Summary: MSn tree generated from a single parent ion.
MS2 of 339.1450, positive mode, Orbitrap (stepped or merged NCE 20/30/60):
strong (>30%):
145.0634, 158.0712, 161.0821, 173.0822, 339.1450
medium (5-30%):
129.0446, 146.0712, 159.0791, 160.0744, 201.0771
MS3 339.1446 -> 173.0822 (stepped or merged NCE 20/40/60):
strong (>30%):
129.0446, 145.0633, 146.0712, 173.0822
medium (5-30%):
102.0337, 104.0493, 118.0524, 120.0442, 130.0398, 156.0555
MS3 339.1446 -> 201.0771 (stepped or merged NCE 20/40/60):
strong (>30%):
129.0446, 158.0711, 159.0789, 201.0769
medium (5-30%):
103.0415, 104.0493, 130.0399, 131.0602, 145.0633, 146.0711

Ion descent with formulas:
C18H19N4O3+ -(C9H10O3)-> C9H9N4+
C18H19N4O3+ -(C8H10O2)-> C10H9N4O+
1. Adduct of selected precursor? [M+H]+
2. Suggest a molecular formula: C18H18N4O3
3. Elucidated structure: C(=O)(COc1ccccc1OCC)NN=C1N=C(N)c2ccccc21
